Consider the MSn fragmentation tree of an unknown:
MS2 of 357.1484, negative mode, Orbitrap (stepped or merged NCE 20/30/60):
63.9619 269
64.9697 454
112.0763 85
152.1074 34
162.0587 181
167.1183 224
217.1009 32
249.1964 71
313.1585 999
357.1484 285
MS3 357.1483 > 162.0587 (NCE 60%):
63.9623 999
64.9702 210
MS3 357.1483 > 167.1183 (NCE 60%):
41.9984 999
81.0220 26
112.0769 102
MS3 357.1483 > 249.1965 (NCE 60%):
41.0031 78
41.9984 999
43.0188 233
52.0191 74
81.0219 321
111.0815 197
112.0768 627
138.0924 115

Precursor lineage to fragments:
C16H25N2O5S- -(C10H13NO3)-> C6H12NO2S-
Precursor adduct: [M-H]-
From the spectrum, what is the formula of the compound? C16H26N2O5S
Canonical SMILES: CCC1C(C(=O)O)CCN1S(=O)(=O)C1CN(C(=O)C2CCCC2)C1
